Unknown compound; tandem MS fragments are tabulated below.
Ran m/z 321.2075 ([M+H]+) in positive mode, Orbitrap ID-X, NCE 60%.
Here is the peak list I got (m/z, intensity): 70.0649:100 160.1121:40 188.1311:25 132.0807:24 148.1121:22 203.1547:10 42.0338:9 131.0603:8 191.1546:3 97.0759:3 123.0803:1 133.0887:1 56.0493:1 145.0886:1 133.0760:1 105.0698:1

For [M+H]+ the neutral molecule weighs 321.2075 - 1.0073 = 320.2002.
Against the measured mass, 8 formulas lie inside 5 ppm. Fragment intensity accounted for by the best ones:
C20H24N4 +0.4 ppm, 99%
C10H22F2N10 +1.6 ppm, 86%
C12H28N6O2S +2.4 ppm, 46%
C17H25FN4O -3.2 ppm, 100%
Fragment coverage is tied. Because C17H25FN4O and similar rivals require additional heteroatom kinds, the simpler C20H24N4 is chosen (+0.4 ppm; RDBE 11).
Which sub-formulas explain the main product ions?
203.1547 C13H19N2+, loss of C7H6N2
188.1311 C12H16N2+, loss of C8H9N2
160.1121 C11H14N+, loss of C9H11N3
148.1121 C10H14N+, loss of C10H11N3
132.0807 C9H10N+, loss of C11H15N3
70.0649 C4H8N+, loss of C16H17N3
42.0338 C2H4N+, loss of C18H21N3
Which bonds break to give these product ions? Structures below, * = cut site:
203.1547 *CN1CCN(c2ccc(C)c(C)c2)CC1
188.1311 *N1CCN(c2ccc(C)c(C)c2)CC1
Formula C20H24N4 - structure Cc1ccc(N2CCN(Cc3nc4ccccc4[nH]3)CC2)cc1C.
